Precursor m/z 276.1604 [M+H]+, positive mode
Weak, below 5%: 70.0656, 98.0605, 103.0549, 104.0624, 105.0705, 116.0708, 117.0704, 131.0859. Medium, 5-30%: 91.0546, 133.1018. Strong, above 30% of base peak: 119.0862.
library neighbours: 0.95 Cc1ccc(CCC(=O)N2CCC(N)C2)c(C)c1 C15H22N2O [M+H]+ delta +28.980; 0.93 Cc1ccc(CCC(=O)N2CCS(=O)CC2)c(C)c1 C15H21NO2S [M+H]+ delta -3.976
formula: C16H21NO3
fragments: 133.1018 C10H13+, 119.0862 C9H11+, 117.0704 C9H9+, 116.0708 C5H10NO2+, 91.0546 C7H7+, 70.0656 C4H8N+
groups: carboxylic acid, amide, benzene ring
smiles: Cc1ccc(CCC(=O)NC2(C(=O)O)CCC2)c(C)c1
instrument: Bruker timsTOF Pro 2
collision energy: 40 eV
